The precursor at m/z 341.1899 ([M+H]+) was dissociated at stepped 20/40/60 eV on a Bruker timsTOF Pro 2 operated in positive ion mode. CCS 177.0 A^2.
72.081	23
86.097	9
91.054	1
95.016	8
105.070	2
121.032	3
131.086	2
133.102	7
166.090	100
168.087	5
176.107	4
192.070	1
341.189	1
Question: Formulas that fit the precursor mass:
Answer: C10H28N8OS2 (-0.4 ppm), C17H28N2O3S (+1.6 ppm), C19H29ClO3 (+6.2 ppm), C14H24N6O4 (-9.6 ppm); 40 CHNOPSFCl formulas within 10 ppm
Question: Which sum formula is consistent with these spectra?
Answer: C17H28N2O3S
Question: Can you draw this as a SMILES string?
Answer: CCN(C(=O)NCCc1ccc(C)cc1C)C(C)CS(C)(=O)=O
Question: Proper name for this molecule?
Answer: 1-[2-(2,4-dimethylphenyl)ethyl]-3-ethyl-3-(1-methanesulfonylpropan-2-yl)urea
